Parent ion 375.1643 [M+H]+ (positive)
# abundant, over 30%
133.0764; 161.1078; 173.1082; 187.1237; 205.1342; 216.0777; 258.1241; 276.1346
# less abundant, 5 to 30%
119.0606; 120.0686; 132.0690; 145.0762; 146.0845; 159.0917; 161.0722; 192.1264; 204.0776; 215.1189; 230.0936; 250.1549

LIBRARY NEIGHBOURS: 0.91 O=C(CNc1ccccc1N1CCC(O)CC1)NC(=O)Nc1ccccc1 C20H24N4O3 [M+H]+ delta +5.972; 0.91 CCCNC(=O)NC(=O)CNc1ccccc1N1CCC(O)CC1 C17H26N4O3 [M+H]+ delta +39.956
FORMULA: C16H21F3N4O3
FRAGMENTS: 276.1346 C14H18N3O3+, 258.1241 C14H16N3O2+, 250.1549 C13H20N3O2+, 161.1078 C10H13N2+, 159.0917 C10H11N2+, 145.0762 C9H9N2+, 133.0764 C8H9N2+, 119.0606 C7H7N2+
GROUPS: amide, imide, alcohol, aniline nitrogen, urea, benzene ring, piperidine
SMILES: C1CC(O)CCN1c1ccccc1NCC(=O)NC(=O)NCC(F)(F)F
INSTRUMENT: Bruker timsTOF Pro 2
COLLISION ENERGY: 40 eV
CCS: 183.8
